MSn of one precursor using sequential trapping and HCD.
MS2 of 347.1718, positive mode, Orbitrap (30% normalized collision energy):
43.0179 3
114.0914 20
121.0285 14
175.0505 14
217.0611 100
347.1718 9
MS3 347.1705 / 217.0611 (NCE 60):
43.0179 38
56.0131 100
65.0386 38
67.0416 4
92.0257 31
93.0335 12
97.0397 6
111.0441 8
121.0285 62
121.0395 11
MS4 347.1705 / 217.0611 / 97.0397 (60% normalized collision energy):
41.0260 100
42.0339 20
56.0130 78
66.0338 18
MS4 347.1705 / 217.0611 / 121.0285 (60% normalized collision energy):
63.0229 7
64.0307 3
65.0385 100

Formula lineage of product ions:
C17H23N4O4+, minus C6H14N2O gives C11H9N2O3+, minus C7H4O2 gives C4H5N2O+
C17H23N4O4+, minus C6H14N2O gives C11H9N2O3+, minus C4H4N2O gives C7H5O2+
Adduct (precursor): [M+H]+. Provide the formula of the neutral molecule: C17H22N4O4. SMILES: Cc1nc(COc2ccccc2C(=O)NCC2CN(C)CCO2)no1.
